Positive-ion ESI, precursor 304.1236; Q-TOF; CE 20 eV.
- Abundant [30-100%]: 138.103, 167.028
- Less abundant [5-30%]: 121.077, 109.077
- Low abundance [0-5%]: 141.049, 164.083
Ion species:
[M+H]+
Monoisotopic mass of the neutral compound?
303.1154
What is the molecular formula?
C14H17N5OS
Assigned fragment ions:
167.028 C7H7N2OS+, 138.103 C7H12N3+, 121.077 C7H9N2+
Which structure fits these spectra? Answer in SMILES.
Cc1cnc(CCNC(=O)Nc2nc3c(s2)CCC3)nc1
